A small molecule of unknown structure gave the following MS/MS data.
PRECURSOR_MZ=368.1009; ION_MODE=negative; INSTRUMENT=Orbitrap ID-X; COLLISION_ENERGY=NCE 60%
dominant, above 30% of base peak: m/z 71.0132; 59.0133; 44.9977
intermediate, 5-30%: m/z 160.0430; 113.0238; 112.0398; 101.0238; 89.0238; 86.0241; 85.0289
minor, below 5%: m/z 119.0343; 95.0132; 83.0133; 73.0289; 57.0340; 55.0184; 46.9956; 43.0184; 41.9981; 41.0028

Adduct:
[M+HCOO]-
Fragment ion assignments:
71.0132 C3H3O2-, 59.0133 C2H3O2-, 44.9977 CHO2-
Peak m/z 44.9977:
CHO2-
Seeing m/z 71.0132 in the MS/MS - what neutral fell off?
C10H19NO7S
Diagnostic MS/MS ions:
113.0238 = hexuronic-acid or hexose ring fragment, 59.0133 = acetate or sugar cross-ring ion
Proposed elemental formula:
C12H21NO7S
Sum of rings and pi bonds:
3
Is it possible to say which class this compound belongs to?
Lipids and lipid-like molecules / Fatty Acyls
Predicted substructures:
amide, alcohol, thioether, glycoside
Annotated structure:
CSC=CC(=O)NCCOC1OC(CO)C(O)C(O)C1O
What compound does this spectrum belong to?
Entadamide-a-beta-d-glucopyranoside
Isolated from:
Entada rheedei, Entada phaseoloides
